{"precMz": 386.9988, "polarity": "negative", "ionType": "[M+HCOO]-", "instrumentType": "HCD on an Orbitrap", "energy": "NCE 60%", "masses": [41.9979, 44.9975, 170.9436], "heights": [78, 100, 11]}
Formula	C16H11BrN2O2
Fragments	41.9979 CNO-
Groups	amide, benzene ring, pyridine, aryl bromide
Smiles	NC(=O)c1cc(Oc2ccc(Br)cc2)nc2ccccc12
